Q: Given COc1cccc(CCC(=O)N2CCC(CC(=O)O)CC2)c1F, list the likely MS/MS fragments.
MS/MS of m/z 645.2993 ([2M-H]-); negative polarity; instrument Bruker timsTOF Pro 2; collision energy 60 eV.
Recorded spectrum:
95.0290 0.03 C6H4F-
125.0396 0.05
142.0872 1.00 C7H12NO2-
160.0528 0.11 C10H8O2-
176.0703 0.13 C10H10NO2-
244.1314 0.05
258.1483 0.10 C16H20NO2-
290.1201 0.95 C16H17FNO3-
322.1459 0.83 C17H21FNO4-
Ion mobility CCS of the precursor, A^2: 244.1
